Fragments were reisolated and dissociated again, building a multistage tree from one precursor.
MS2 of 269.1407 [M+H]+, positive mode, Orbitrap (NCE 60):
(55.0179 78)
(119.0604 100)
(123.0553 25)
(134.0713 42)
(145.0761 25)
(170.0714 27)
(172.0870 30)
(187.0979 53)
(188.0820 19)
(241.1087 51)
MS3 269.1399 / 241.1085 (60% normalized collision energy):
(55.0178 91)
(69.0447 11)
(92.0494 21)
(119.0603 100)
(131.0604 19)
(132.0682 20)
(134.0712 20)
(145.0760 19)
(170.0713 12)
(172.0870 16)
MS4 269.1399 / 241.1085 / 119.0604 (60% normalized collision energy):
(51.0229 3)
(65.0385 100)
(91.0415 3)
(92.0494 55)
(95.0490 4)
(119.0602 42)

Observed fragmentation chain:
C15H17N4O+, minus C2H4 gives C13H13N4O+, minus C6H6N2O gives C7H7N2+
Question: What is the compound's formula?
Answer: C15H16N4O
Question: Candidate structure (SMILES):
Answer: c1ccc2c(c1)ncn2CCc1noc(C2CCC2)n1
